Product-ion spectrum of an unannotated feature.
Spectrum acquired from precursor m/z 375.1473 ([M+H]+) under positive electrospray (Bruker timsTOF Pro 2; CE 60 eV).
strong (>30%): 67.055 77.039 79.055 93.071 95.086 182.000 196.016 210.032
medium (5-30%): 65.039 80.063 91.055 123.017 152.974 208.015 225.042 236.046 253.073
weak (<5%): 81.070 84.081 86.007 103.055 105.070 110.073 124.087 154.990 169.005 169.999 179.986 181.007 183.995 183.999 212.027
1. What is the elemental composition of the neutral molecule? C16H21F3N4OS
2. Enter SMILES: C=CCC(CC=C)C(=O)N1CCCN(c2nnc(C(F)(F)F)s2)CC1
3. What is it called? 2-(prop-2-en-1-yl)-1-{4-[5-(trifluoromethyl)-1,3,4-thiadiazol-2-yl]-1,4-diazepan-1-yl}pent-4-en-1-one
